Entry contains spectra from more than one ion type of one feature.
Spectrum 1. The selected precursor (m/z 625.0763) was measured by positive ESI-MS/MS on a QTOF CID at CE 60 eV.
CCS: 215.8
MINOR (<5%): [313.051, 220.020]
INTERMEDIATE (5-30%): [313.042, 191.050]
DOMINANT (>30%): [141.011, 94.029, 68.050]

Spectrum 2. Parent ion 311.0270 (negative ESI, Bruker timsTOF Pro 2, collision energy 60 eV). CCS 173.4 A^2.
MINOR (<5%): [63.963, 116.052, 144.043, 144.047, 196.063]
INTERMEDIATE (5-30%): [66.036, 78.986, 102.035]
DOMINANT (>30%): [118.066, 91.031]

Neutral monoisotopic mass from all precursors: 312.0345 from 625.0763 as [2M+H]+; 312.0343 from 311.0270 as [M-H]-.
Q: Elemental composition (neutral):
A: C13H13ClN2O3S
Q: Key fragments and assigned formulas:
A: from the [M-H]- precursor, 102.035 C7H4N-; 91.031 C5H3N2-; 78.986 CH3O2S-; 66.036 C4H4N-; 63.963 O2S-
Q: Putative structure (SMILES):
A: CS(=O)(=O)c1ccc(CNC(=O)c2ccc[nH]2)cc1Cl
